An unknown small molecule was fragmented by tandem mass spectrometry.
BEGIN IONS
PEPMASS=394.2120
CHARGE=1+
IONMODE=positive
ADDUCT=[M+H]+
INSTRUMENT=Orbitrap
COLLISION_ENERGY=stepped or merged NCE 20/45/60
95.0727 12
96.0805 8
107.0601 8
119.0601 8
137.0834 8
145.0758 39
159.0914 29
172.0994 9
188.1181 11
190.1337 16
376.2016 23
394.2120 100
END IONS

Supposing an [M+H]+ ion, M works out to 394.2120 - 1.0073 = 393.2047 Da.
We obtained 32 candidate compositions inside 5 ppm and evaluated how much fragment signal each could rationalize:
C18H28ClN7O +0.9 ppm, 100%
C17H28N7O2P +1.3 ppm, 100%
C23H27N3O3 -1.3 ppm, 100%
Tie-break: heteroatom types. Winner C23H27N3O3 (-1.3 ppm, RDBE 12); runner-up C18H28ClN7O needs more element kinds.
Working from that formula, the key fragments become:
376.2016 C23H26N3O2+, loss of water (H2O)
190.1337 C11H16N3+, loss of C12H12O3
188.1181 C11H14N3+, loss of C12H14O3
172.0994 C11H12N2+, loss of C12H16NO3
159.0914 C10H11N2+, loss of C13H17NO3
145.0758 C9H9N2+, loss of C14H19NO3
95.0727 C6H9N+, loss of C17H19N2O3
Here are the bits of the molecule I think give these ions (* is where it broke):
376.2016 *c1c(CC(*)(C)C)cccc1OCC(=O)N1CCC2CN(c3ccccn3)CC21
190.1337 *N1CCC2CN(c3ccccn3)CC21
188.1181 *N1CCC2CN(c3ccccn3)CC21
172.0994 *CCC1CN(c2ccccn2)CC1*
Confirmed: CC1(C)Cc2cccc(OCC(=O)N3CCC4CN(c5ccccn5)CC43)c2O1 (C23H27N3O3).
